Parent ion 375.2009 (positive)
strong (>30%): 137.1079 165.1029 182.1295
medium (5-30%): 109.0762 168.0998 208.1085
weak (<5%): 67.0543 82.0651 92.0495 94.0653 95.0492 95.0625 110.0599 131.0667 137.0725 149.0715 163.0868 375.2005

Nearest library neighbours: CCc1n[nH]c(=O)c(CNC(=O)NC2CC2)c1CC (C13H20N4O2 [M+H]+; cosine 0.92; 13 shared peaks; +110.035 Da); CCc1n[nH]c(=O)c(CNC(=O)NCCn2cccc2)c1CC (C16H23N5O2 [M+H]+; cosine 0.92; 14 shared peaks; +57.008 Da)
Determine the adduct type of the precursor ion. [M+H]+
Neutral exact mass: 374.1930
Candidate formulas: C19H29ClF2N2O (-0.1 ppm), C17H25F3N4O2 (+1.8 ppm), C20H22N8 (-8.3 ppm); 66 CHNOPSFCl formulas within 10 ppm
Which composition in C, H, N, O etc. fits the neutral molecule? C17H25F3N4O2
Functional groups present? urea, trifluoromethyl
SMILES: FC(F)(F)C1CCC(NC(=O)NCc2c(CC)c(CC)n[nH]c2=O)CC1
Instrument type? Bruker timsTOF Pro 2
Energy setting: stepped 20/40/60 eV
CCS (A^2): 192.6
